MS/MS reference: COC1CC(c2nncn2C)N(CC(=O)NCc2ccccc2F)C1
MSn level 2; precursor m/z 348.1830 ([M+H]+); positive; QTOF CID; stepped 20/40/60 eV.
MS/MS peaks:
{"mz": [80.050,109.045,188.088,233.109,265.136], "intensity": [0.049,0.563,0.120,0.126,1.000]}
